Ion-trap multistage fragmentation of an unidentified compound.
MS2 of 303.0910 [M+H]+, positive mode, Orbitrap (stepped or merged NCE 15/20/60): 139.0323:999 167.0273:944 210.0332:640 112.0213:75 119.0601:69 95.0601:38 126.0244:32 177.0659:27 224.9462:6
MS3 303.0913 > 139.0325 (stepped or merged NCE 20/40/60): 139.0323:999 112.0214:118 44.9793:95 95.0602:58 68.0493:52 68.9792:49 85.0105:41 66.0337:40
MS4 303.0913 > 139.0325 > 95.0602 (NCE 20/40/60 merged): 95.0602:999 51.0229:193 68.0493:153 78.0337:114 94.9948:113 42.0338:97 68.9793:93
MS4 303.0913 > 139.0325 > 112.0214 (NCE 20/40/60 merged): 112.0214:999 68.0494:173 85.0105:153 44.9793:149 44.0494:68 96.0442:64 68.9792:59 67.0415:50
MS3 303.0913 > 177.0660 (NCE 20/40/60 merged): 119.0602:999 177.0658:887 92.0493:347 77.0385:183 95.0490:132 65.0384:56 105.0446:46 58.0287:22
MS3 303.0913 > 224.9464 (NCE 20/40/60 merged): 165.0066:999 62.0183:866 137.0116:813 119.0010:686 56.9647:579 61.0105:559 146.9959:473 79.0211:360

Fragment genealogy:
C14H15N4O2S+ -(C8H8N2O2)-> C6H7N2S+ -(CS)-> C5H7N2+
C14H15N4O2S+ -(C8H8N2O2)-> C6H7N2S+ -(CHN)-> C5H6NS+
C14H15N4O2S+ -(C5H6N2S)-> C9H9N2O2+
formula: C14H14N4O2S
smiles: Cc1ccc(SCC(=O)NC(=O)Nc2ccccc2)nn1
